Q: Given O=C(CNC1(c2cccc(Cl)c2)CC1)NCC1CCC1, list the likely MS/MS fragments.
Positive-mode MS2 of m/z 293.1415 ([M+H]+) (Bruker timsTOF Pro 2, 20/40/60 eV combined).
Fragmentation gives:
89.0390 (9), 115.0549 (29), 116.0626 (32), 125.0161 (86), 144.0815 (5), 145.0890 (8), 151.0305 (13), 152.0284 (7), 180.0581 (35), 293.1420 (100)
CCS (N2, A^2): 178.3
